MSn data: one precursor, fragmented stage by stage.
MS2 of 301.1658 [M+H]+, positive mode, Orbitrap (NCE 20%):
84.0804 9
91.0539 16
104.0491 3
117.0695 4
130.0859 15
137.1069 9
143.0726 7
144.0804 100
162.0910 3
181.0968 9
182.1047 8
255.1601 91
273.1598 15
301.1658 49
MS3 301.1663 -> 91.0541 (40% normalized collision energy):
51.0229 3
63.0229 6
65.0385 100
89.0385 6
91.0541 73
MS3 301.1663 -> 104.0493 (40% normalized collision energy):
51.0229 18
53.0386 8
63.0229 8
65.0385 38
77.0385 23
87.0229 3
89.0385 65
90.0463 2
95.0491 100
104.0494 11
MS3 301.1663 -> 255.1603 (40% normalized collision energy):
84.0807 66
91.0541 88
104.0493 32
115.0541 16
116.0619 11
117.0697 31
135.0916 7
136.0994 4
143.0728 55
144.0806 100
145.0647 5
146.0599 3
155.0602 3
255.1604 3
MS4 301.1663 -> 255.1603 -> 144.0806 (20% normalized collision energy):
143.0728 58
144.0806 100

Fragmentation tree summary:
C16H21N4O2+ -(C9H14N4O2)-> C7H7+
C16H21N4O2+ -(C9H15N3O2)-> C7H6N+
C16H21N4O2+ -(CH2O2)-> C15H19N4+
FORMULA: C16H20N4O2
SMILES: O=C(O)C1CCCCN1Cc1cn(Cc2ccccc2)nn1
